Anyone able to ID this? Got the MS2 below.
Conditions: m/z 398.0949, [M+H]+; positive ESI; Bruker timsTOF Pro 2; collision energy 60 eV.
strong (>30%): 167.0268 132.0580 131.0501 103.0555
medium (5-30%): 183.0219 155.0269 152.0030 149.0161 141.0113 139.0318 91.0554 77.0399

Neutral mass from [M+H]+: 398.0949 - 1.0073 = 397.0876 Da.
formula_candidates=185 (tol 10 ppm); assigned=C17H20ClN3O4S; error=+3.3 ppm; rdbe=9
Identify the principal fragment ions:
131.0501 C9H7O+, loss of C8H14ClN3O3S
103.0555 C8H7+, loss of C9H14ClN3O4S
91.0554 C7H7+, loss of C10H14ClN3O4S; benzyl/tropylium
77.0399 C6H5+, loss of C11H16ClN3O4S; phenyl
Putative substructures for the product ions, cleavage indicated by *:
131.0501 *c1cc(*)c2c(c1)CC(C)O2
With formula C17H20ClN3O4S, the structure that explains the spectrum is CC1Cc2cc(S(=O)(=O)Nc3nnc(CC4CCCC4)o3)cc(Cl)c2O1.
Note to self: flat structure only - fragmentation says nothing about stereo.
